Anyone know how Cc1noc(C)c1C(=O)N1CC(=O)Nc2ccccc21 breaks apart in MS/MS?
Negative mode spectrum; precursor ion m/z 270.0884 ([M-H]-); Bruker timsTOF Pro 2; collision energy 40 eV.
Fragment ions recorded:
83.0142/7, 102.0353/4 = C7H4N-, 109.0413/11 = C5H5N2O-, 117.0473/9 = C7H5N2-, 133.0413/47 = C7H5N2O-, 141.0462/6, 145.0406/100 = C8H5N2O-, 159.0566/6 = C9H7N2O-, 188.0414/7, 226.0627/8 = C12H8N3O2-
